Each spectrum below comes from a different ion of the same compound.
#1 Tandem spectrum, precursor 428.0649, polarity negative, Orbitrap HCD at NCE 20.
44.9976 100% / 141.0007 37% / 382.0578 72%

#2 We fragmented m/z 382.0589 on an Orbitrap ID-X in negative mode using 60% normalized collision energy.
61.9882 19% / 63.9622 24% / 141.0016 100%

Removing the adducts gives 383.0667 from 428.0649 as [M+HCOO]-; 383.0662 from 382.0589 as [M-H]-.
Q: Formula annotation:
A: C17H18FNO4S2
Q: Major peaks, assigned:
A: from the [M-H]- precursor, 141.0016 C6H5O2S-; 63.9622 O2S-
Q: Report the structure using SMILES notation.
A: O=S(=O)(c1ccccc1)C1CCN(S(=O)(=O)Cc2cccc(F)c2)C1
